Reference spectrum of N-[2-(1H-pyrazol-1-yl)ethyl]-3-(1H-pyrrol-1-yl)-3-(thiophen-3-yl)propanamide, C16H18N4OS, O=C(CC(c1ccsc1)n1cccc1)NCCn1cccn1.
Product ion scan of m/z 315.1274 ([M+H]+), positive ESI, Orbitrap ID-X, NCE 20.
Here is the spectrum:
# strong (over 30%)
137.0056 [C7H5OS+],138.0662 [C6H8N3O+],180.0479 [C9H10NOS+],248.0856 [C12H14N3OS+]
# medium (5 to 30%)
112.0869 [C5H10N3+],162.0373 [C9H8NS+]
# weak (up to 5%)
230.0750 [C12H12N3S+],247.0905 [C13H15N2OS+],315.1278 [C16H19N4OS+]
